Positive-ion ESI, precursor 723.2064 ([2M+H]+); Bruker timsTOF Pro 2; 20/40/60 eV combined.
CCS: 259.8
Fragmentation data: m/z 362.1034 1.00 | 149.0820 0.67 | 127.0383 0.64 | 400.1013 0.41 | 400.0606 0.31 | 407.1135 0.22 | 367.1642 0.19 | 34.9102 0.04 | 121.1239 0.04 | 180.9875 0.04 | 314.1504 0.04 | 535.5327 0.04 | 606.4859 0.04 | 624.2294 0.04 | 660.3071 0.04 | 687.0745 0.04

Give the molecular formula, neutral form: C18H19NO5S
Structure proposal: Cc1cc(S(=O)(=O)N2CC(O)Cc3ccccc32)cc(C(=O)O)c1C
What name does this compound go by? 5-[(3-hydroxy-1,2,3,4-tetrahydroquinolin-1-yl)sulfonyl]-2,3-dimethylbenzoic acid
